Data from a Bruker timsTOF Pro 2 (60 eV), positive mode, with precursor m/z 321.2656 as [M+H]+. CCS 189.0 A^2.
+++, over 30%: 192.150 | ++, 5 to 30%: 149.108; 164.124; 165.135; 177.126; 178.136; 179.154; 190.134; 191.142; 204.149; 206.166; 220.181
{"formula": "C18H32N4O", "smiles": "CC(O)CN1CCN(c2cc(C(C)C)nc(C(C)C)n2)CC1C"}
